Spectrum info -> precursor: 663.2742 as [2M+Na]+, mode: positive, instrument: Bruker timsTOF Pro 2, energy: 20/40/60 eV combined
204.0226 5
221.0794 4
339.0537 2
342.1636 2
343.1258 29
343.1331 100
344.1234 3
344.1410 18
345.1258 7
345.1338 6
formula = C14H20N6OS
smiles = CC(C)c1nsc(NCC2CCn3ncc(C(N)=O)c3C2)n1
